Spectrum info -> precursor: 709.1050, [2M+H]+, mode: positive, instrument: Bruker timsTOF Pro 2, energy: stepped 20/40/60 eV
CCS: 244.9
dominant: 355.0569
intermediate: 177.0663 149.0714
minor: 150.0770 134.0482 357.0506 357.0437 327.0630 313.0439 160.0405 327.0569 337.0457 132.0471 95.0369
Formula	C15H12F2N2O4S
Smiles	CC1Oc2ccc(NS(=O)(=O)c3ccc(F)cc3F)cc2NC1=O
Name	2,4-difluoro-N-(2-methyl-3-oxo-3,4-dihydro-2H-1,4-benzoxazin-6-yl)benzene-1-sulfonamide
